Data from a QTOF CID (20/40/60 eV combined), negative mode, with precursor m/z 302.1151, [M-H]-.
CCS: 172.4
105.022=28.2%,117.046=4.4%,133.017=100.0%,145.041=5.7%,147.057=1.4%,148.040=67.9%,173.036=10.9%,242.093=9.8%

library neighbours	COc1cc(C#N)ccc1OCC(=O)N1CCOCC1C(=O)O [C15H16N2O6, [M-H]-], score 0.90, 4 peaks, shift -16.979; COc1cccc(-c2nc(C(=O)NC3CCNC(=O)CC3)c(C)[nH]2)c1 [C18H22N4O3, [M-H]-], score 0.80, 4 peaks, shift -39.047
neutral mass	303.1219
formula	C15H17N3O4
smiles	COc1cc(C#N)ccc1OCC(=O)NC1CC(=O)N(C)C1
